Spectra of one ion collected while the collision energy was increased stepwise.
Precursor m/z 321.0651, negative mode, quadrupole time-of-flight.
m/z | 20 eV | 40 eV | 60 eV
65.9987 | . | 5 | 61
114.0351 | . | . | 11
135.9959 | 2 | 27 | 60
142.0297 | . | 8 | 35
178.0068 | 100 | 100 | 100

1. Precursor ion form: [M-H]-
2. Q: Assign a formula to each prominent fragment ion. 178.0068 C9H5ClNO-; 142.0297 C9H4NO-; 114.0351 C8H4N-; 65.9987 C3NO-
3. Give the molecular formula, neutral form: C15H15ClN2O4
4. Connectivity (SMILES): CC(C)C(NC(=O)c1cc(-c2cccc(Cl)c2)on1)C(=O)O
